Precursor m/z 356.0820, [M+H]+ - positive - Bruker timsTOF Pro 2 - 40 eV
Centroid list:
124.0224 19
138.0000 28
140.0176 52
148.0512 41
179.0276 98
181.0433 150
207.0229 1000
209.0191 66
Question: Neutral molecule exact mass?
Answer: 355.0739
Question: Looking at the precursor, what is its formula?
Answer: C16H14N5O3S+
Question: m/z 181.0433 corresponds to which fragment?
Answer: C8H9N2OS+
Question: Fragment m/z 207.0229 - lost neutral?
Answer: C7H7N3O
Question: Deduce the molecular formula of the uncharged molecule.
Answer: C16H13N5O3S
Question: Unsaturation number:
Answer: 13
Question: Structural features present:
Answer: amide; benzene ring; thiophene; imidazole; pyrimidine
Question: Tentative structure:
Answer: [nH]1c(=O)[nH]c2cc(NC(=O)c3sc4ncn(C)c(=O)c4c3C)ccc12
